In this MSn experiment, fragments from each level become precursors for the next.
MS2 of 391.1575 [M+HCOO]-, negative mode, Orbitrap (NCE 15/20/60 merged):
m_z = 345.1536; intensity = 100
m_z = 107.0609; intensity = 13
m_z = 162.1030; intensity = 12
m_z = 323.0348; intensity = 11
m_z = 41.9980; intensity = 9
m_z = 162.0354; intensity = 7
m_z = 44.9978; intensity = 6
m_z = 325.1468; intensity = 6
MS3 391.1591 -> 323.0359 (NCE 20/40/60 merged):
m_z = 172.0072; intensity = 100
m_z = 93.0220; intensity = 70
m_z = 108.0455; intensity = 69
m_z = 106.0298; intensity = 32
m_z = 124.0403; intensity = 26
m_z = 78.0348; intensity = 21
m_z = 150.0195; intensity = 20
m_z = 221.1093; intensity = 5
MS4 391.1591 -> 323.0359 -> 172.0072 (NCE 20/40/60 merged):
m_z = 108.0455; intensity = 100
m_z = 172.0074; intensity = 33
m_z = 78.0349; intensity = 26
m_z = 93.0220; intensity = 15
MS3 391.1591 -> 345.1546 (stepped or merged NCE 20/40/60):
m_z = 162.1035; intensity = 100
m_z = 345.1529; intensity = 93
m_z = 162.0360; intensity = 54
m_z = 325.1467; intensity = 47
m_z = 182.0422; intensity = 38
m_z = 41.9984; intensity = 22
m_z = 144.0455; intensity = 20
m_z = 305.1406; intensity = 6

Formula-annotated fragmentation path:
C19H21F2N4O3- -(CH2O2)-> C18H19F2N4O-
Elemental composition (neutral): C18H20F2N4O. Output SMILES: O=C(NC(c1ccccc1)C(F)F)N1CCn2nc(C3CC3)cc2C1.
